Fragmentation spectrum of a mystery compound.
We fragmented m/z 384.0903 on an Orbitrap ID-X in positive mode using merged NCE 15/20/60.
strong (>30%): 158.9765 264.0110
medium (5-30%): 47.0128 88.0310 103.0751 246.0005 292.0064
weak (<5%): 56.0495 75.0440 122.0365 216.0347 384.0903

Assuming [M+H]+, what neutral mass results? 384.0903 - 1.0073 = 383.0830 Da.
78 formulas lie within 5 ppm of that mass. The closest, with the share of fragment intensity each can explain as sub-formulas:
C11H19FN5O5PS +0.4 ppm, 100%
C13H17N7O3S2 -1.1 ppm, 100%
C10H15F2N7O5S +1.8 ppm, 100%
C15H24Cl2NO4P +2.7 ppm, 100%
Fragments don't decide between C15H24Cl2NO4P and C13H17N7O3S2 here. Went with C15H24Cl2NO4P (+2.7 ppm, RDBE 4).
Top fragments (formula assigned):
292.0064 C11H13Cl2NO2P+, loss of C4H12O2
264.0110 C10H13Cl2NOP+, loss of C5H12O3
246.0005 C10H11Cl2NP+, loss of C5H14O4
158.9765 C7H5Cl2+, loss of C8H20NO4P
122.0365 C3H9NO2P+, loss of C12H16Cl2O2
103.0751 C5H11O2+, loss of C10H14Cl2NO2P
88.0310 C3H7NP+, loss of C12H18Cl2O4
Taken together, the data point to CCOC(OCC)P(=O)(O)CCCNCc1ccc(Cl)c(Cl)c1 (C15H24Cl2NO4P).
Based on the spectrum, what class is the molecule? Halobenzenes
